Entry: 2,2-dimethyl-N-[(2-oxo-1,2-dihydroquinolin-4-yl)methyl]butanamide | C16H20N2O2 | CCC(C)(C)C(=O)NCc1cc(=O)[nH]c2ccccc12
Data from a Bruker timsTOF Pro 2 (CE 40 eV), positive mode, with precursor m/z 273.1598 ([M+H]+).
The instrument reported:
BEGIN PEAKS
    128.0501,2
    130.0660,100
    146.0607,8
    158.0611,20
    173.0723,4
    174.0795,9
    175.0875,4
    185.0728,3
END PEAKS
Collision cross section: 168.5
